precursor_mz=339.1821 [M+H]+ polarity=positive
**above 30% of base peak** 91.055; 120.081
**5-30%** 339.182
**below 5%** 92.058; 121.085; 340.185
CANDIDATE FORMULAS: C13H28Cl2N6 (-1.3 ppm), C19H22N4O2 (+1.6 ppm), C16H26N4O2S (-8.3 ppm); 38 CHNOPSFCl formulas within 10 ppm
FORMULA: C19H22N4O2
GROUPS: amide, tertiary amine, benzene ring, piperidine, pyrrolidine
SMILES: CCn1nc(C(=O)NC2C3CN(Cc4ccccc4)CC32)ccc1=O
NAME: N-[(1R,5S,6R)-3-benzyl-3-azabicyclo[3.1.0]hexan-6-yl]-1-ethyl-6-oxo-1,6-dihydropyridazine-3-carboxamide
INSTRUMENT: Bruker timsTOF Pro 2
COLLISION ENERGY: stepped 20/40/60 eV
CCS: 194.2
